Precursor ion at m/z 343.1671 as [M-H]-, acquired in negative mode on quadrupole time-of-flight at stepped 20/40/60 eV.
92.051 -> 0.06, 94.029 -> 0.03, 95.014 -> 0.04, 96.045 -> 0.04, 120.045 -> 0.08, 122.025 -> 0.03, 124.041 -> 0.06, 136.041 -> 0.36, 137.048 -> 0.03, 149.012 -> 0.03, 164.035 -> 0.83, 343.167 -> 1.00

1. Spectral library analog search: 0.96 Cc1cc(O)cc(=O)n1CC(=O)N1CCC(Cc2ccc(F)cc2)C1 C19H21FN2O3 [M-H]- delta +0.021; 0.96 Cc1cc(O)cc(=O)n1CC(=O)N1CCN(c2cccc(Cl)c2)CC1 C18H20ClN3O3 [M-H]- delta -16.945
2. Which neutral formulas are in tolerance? C19H24N2O4 (+2.2 ppm), C10H29N6O3PS (-4.6 ppm), C14H25ClN6O2 (+4.7 ppm), C16H28N2O4S (-7.6 ppm), C14H22F2N6O2 (-8.3 ppm); 52 CHNOPSFCl formulas within 10 ppm
3. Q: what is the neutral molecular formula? C19H24N2O4
4. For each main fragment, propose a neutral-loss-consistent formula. 164.035 C8H6NO3-, 136.041 C7H6NO2-, 120.045 C7H6NO-
5. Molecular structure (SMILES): COc1c(C)cc(CN(C)C(=O)Cn2c(C)cc(O)cc2=O)cc1C
